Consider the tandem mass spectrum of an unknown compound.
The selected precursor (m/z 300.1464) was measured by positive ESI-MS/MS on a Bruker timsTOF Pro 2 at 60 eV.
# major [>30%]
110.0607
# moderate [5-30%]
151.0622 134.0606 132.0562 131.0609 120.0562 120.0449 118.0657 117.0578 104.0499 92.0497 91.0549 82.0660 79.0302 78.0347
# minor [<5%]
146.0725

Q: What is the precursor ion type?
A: [M+H]+
Q: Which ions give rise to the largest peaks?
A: 151.0622 C6H7N4O+; 120.0562 C6H6N3+; 118.0657 C8H8N+; 110.0607 C6H8NO+; 79.0302 C4H3N2+
Q: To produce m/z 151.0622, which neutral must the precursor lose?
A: C9H11NO
Q: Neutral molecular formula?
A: C15H17N5O2
Q: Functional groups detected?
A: amide; aniline nitrogen; pyridine; pyrrolidine
Q: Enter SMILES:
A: Cc1ncccc1OC1CCN(c2ccc(C(N)=O)nn2)C1
